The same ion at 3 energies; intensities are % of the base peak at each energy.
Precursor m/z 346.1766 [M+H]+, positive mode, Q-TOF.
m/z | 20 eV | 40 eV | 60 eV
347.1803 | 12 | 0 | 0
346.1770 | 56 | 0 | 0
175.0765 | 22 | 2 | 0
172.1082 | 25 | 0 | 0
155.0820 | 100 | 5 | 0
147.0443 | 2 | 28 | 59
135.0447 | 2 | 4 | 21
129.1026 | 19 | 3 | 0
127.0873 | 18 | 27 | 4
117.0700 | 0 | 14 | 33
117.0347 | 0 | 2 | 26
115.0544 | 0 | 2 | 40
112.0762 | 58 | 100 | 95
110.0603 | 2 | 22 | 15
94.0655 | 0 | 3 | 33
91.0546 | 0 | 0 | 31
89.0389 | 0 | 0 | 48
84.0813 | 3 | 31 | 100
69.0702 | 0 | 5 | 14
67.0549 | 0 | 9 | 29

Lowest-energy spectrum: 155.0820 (C7H11N2O2+) on top. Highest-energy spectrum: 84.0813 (C5H10N+) on top.
1. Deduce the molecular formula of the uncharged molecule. C18H23N3O4
2. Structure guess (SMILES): NC(=O)C1CCN(C(=O)NCC2(c3ccc4c(c3)OCO4)CC2)CC1
3. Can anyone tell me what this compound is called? N1-{[1-(1,3-dioxaindan-5-yl)cyclopropyl]methyl}piperidine-1,4-dicarboxamide
